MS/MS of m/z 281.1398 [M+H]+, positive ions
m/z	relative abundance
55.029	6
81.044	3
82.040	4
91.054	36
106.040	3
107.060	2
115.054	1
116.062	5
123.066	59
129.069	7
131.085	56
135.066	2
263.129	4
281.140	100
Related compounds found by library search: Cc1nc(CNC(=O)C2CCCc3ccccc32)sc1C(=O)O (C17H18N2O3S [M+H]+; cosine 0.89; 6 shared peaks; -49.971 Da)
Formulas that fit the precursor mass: C16H16N4O (+0.4 ppm), C12H21FO6 (+1.1 ppm), C8H20N6O3S (+2.7 ppm); 8 CHNOPSFCl formulas within 5 ppm
Which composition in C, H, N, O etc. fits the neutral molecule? C16H16N4O
Assign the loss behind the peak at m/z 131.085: C6H6N4O
Resolved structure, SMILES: Cn1cc(C#N)c(NC(=O)C2CCc3ccccc3C2)n1
Which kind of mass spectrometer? Orbitrap ID-X
Energy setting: merged NCE 15/20/60
